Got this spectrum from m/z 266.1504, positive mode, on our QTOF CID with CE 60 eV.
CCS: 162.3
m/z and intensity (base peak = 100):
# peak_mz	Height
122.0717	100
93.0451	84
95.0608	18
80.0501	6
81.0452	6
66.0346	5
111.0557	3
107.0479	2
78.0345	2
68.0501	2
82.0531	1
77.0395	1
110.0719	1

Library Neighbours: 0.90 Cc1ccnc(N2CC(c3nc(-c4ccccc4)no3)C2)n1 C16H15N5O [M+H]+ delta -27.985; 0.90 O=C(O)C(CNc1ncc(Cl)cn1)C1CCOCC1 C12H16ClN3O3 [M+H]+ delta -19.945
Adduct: [M+H]+
Formula: C13H19N3O3
Rdbe: 6
Smiles: Cc1cnc(NCC(C(=O)O)C2CCOCC2)nc1
